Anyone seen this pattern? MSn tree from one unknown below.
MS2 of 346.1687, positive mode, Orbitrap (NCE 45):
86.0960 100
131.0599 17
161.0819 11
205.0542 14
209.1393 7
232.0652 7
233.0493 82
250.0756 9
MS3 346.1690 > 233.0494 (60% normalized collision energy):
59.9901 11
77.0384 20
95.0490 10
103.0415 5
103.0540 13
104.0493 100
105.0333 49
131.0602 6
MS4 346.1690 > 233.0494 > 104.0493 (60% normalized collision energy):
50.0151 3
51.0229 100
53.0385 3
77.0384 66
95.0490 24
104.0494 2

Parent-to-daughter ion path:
C17H24N5OS+ -(C7H15N)-> C10H9N4OS+ -(C3H3N3OS)-> C7H6N+
Question: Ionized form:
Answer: [M+H]+
Question: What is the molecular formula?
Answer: C17H23N5OS
Question: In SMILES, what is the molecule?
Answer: CC1CCCCC1NC(=O)CSc1nnc(-c2ccccc2)n1N
